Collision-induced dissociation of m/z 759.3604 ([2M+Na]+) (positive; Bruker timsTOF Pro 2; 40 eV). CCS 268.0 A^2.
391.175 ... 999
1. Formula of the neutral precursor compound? C20H24N4O3
2. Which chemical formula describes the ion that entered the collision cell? C40H48N8NaO6+
